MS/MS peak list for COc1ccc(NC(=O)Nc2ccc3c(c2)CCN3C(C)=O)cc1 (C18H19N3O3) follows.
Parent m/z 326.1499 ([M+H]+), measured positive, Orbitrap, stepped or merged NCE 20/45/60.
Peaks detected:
data <- data.frame(peak_mz = c(69.0333, 92.0492, 93.0570, 96.0805, 98.0962, 109.0520, 118.0648, 119.0728, 122.0599, 124.0755, 133.0759, 134.0837, 135.0915, 161.0709, 177.1023, 203.0815, 258.1212, 326.1500),
  rel_int = c(0.03, 0.08, 0.12, 0.03, 0.03, 0.08, 0.03, 0.07, 0.03, 0.36, 0.13, 0.10, 0.31, 0.20, 0.22, 0.26, 0.02, 1.00),
  ion = c("C4H5O+", "C6H6N+", "C6H7N+", "C6H10N+", NA, "C6H7NO+", "C8H8N+", "C8H9N+", "C7H8NO+", "C7H10NO+", "C8H9N2+", "C8H10N2+", "C8H11N2+", "C9H9N2O+", "C10H13N2O+", "C11H11N2O2+", NA, "C18H20N3O3+"))
